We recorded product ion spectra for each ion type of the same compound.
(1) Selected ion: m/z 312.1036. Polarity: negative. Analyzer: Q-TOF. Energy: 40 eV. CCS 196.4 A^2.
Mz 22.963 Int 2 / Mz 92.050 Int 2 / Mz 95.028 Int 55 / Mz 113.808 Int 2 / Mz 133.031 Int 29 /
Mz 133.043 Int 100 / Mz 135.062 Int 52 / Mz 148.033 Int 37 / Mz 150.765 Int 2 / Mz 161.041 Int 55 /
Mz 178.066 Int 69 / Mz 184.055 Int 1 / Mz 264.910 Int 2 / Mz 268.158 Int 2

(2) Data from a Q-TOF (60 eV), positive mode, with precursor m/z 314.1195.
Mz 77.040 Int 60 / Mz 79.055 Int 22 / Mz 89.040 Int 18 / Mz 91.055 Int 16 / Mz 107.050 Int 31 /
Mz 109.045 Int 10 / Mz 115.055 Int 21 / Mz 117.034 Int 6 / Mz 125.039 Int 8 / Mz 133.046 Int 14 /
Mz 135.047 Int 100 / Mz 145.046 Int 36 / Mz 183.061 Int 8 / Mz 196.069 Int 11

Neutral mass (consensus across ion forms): 313.1109 from 312.1036 as [M-H]-, 313.1122 from 314.1195 as [M+H]+
FORMULA	C18H16FNO3
FRAGMENTS	from the [M-H]- precursor, 161.041 C10H6FO-, 148.033 C9H5FO-, 135.062 C9H8F-
SMILES	O=C(O)c1cccc(CNC(=O)C2CC2c2ccc(F)cc2)c1
